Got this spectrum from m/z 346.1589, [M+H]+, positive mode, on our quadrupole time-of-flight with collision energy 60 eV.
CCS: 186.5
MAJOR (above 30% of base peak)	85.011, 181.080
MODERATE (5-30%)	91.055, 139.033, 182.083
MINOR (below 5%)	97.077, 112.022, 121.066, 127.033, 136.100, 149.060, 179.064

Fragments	181.080 C9H13N2S+; 179.064 C9H11N2S+; 149.060 C9H9O2+; 139.033 C6H7N2S+; 91.055 C7H7+
Formula	C18H23N3O2S
Rdbe	9
Name	3-methoxy-4-methyl-N-{2-[2-(pyrrolidin-1-yl)-1,3-thiazol-4-yl]ethyl}benzamide
Smiles	COc1cc(C(=O)NCCc2csc(N3CCCC3)n2)ccc1C
